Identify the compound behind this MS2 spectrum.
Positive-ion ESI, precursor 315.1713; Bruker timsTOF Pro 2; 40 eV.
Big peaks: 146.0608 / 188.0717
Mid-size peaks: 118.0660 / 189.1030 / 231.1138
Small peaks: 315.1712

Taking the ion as [M+H]+, the neutral mass is 315.1713 - 1.0073 = 314.1640 Da.
There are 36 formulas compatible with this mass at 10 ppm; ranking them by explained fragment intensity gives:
C11H22N8OS +0.9 ppm, 100%
C18H22N2O3 +3.1 ppm, 100%
C8H20F2N8O3 +4.4 ppm, 96%
C12H23N6O2P +6.4 ppm, 75%
C11H19FN8O2 +8.0 ppm, 75%
Fragment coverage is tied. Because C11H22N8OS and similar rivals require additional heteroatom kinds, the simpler C18H22N2O3 is chosen (+3.1 ppm; RDBE 9).
Annotated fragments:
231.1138 C13H15N2O2+, loss of C5H8O
189.1030 C11H13N2O+, loss of C7H10O2
188.0717 C11H10NO2+, loss of C7H13NO
146.0608 C9H8NO+, loss of C9H15NO2
118.0660 C8H8N+, loss of C10H15NO3
Interpreted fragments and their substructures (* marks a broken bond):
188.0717 *C(=O)c1ccc2c(c1)CCN2C(C)=O
118.0660 *c1ccc2c(c1)CCN2*
The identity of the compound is CC(=O)N1CCc2cc(C(=O)N3CCOCC3C3CC3)ccc21, formula C18H22N2O3.
